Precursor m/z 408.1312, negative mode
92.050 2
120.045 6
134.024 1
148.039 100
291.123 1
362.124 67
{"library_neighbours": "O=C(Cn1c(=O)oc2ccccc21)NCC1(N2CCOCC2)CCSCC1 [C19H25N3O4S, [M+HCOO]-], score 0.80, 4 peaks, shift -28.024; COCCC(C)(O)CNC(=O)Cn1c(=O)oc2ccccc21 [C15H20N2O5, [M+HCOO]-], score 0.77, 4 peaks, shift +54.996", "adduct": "[M+HCOO]-", "candidate_formulas": "C11H27ClFN5OS2 (+0.1 ppm), C19H17N5O3 (-0.4 ppm), C12H22F4N3O3P (-1.4 ppm), C9H23F2N7O2S2 (+2.0 ppm), C13H28Cl2FN3OS (+4.4 ppm); 41 CHNOPSFCl formulas within 5 ppm", "formula": "C19H17N5O3", "groups": "amide; benzene ring; pyridine; pyrazole", "smiles": "Cn1nc(-c2cccnc2)cc1CNC(=O)Cn1c(=O)oc2ccccc21", "instrument": "Orbitrap ID-X", "collision_energy": "20% (normalized)"}
